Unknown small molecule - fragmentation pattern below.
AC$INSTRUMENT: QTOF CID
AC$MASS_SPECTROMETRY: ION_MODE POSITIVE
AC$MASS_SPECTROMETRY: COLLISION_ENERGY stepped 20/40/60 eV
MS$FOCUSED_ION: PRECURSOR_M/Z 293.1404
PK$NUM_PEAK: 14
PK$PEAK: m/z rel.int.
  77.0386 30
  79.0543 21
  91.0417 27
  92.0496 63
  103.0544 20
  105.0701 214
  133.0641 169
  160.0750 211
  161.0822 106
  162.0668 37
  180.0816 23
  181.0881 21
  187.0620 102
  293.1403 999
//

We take [M+H]+, so the intact neutral weighs 293.1404 - 1.0073 = 292.1331 Da.
Note: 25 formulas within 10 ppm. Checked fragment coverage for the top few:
C14H17FN4O2 -1.5 ppm, 96%
C17H16N4O +2.4 ppm, 98%
C10H13FN10 +7.7 ppm, 82%
C14H20N4OS -9.1 ppm, 96%
Fragments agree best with C17H16N4O, which has 12 rings plus double bonds and a +2.4 ppm error.
Fragment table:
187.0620 C9H7N4O+, loss of C8H10
161.0822 C8H9N4+, loss of C9H8O
133.0641 C9H9O+, loss of C8H8N4
105.0701 C8H9+, loss of C9H8N4O
92.0496 C6H6N+, loss of C11H11N3O
Parts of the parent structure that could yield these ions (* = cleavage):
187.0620 *C(=O)Nc1cccc(-n2cnnc2)c1
161.0822 *Nc1cccc(-n2cnnc2)c1
133.0641 *C(=O)Cc1ccccc1C
105.0701 *Cc1ccccc1C
Record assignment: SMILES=Cc1ccccc1CC(=O)Nc1cccc(-n2cnnc2)c1; formula=C17H16N4O
Remember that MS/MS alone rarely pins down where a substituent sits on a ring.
